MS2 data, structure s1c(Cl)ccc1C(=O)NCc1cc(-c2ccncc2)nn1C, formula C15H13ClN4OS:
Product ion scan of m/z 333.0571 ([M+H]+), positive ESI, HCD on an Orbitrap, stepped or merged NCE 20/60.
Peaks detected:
333.057 100 C15H14ClN4OS+
215.093 9 C11H11N4O+
187.098 3 C10H11N4+
173.095 8 C10H11N3+
173.082 2 C9H9N4+
172.087 67 C10H10N3+
160.087 7 C9H10N3+
